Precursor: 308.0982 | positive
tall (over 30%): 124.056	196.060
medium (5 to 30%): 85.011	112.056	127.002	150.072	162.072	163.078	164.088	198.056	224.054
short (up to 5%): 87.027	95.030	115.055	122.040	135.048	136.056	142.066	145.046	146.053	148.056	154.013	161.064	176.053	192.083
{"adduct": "[M+H]+", "formula": "C13H14FN5OS", "fragments": "198.056 C7H10N4OS+, 196.060 C10H11FNS+, 164.088 C10H11FN+, 162.072 C10H9FN+, 150.072 C9H9FN+, 124.056 C7H7FN+, 112.056 C6H7FN+, 85.011 C4H5S+", "smiles": "Cn1nnnc1SC1CCCN(c2cccc(F)c2)C1=O", "instrument": "Bruker timsTOF Pro 2", "collision_energy": "40 eV", "ccs": "166.7"}
